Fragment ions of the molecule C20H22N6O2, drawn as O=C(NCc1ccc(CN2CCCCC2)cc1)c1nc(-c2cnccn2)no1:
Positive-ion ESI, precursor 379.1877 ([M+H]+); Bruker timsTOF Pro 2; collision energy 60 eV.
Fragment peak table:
SMALL: 84.0813 [C5H10N+] 117.0579 [C8H7N+] 121.0519 [C5H5N4+] 128.0501 [C9H6N+]. MEDIUM: 118.0661 [C8H8N+] 119.0499 [C8H7O+]. LARGE: 79.0296 [C4H3N2+] 91.0548 [C7H7+] 106.0405 146.0608 [C9H8NO+].
